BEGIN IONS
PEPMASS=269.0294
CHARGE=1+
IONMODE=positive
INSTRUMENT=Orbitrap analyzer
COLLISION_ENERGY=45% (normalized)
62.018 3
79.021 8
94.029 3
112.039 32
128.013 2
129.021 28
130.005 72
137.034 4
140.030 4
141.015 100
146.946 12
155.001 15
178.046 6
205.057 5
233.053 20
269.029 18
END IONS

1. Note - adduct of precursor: [M+H]+
2. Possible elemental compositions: C13H5FN4S (+0.9 ppm), C8H8F3N2O3P (-1.3 ppm), C9H10F2O5S (+1.6 ppm), C12H7ClF2N2O (+2.3 ppm); 21 CHNOPSFCl formulas within 5 ppm
3. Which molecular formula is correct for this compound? C12H7ClF2N2O
4. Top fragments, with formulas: 233.053 C12H7F2N2O+, 141.015 C7H3F2O+, 129.021 C5H6ClN2+
5. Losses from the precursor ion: ClH (hydrogen chloride) to 233.053
6. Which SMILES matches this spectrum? Fc1cc(C(=O)Nc2ccc(Cl)nc2)ccc1F
